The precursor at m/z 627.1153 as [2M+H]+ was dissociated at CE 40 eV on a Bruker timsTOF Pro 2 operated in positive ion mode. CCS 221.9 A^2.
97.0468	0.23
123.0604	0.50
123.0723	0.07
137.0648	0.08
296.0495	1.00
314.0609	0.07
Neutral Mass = 313.0533
Formula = C12H12FN3O4S
Fragments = 123.0604 C8H8F+
Smiles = O=C(O)c1cn[nH]c1S(=O)(=O)NCCc1ccccc1F
